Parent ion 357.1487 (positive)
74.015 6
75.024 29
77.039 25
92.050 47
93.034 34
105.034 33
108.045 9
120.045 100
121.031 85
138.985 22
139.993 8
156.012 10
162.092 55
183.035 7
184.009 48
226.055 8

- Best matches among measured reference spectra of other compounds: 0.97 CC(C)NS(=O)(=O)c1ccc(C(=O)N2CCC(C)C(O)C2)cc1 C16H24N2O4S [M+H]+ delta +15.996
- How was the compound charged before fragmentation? [M+H]+
- Molecular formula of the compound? C16H24N2O5S
- Peaks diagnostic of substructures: 105.034 = benzoyl, 77.039 = phenyl
- What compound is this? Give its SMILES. CC(C)NS(=O)(=O)c1ccc(C(=O)N2CCC(CO)C(O)C2)cc1
- Instrument: Bruker timsTOF Pro 2
- Collision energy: 60 eV
- CCS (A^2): 187.8
